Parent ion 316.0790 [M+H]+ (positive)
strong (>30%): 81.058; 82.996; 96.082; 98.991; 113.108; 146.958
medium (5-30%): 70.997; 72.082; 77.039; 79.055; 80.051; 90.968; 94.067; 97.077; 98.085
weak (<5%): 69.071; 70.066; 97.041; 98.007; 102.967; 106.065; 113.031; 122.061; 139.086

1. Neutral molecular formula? C12H17N3O3S2
2. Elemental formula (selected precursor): C12H18N3O3S2+
3. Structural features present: sulfonamide, thiophene
4. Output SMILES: CC(C)CCc1noc(CNS(=O)(=O)c2cccs2)n1
5. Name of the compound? N-{[3-(3-methylbutyl)-1,2,4-oxadiazol-5-yl]methyl}thiophene-2-sulfonamide
6. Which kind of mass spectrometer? Bruker timsTOF Pro 2
7. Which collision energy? 60 eV
8. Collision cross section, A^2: 171.7
